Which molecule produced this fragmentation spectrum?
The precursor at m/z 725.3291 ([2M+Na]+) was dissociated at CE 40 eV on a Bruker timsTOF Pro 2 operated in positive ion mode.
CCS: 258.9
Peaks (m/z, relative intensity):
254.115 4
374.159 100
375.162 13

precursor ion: C38H42N10NaO4+
fragments: 374.159 C19H21N5NaO2+, 254.115 C14H17NNaO2+
formula: C19H21N5O2
smiles: COC1CC(c2nnc3cnccn23)N(Cc2ccc3c(c2)CCO3)C1
